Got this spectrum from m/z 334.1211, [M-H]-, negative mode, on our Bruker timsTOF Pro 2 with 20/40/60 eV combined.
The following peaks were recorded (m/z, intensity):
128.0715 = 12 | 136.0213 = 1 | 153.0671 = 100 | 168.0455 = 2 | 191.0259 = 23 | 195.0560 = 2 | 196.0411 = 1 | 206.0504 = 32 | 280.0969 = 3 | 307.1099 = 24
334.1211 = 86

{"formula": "C16H18FN3O4", "smiles": "c1cc(C(=O)NCc2nnc(C3CCCOC3)o2)cc(F)c1OC"}
